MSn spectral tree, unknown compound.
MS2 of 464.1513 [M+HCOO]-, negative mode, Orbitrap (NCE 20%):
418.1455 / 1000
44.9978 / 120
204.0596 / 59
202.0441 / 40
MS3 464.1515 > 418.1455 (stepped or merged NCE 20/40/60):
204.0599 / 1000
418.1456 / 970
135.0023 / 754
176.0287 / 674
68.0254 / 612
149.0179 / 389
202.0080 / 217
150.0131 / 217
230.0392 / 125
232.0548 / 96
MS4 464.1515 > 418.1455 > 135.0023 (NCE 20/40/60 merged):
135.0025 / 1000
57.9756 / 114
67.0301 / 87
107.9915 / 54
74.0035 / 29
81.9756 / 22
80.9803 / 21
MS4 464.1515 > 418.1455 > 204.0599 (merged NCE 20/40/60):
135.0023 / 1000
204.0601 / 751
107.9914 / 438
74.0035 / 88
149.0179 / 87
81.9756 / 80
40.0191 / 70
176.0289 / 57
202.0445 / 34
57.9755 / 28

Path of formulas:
C22H22N7O3S- -(CH2O2)-> C21H20N7OS- -(C15H17N5O)-> C6H3N2S-
C22H22N7O3S- -(CH2O2)-> C21H20N7OS- -(C11H10N4O)-> C10H10N3S-
- Top-ranked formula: C21H21N7OS
- 2D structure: c1(Cn2cncn2)cccc(CNC(=O)C2CCCN2c2ncnc3sccc23)c1
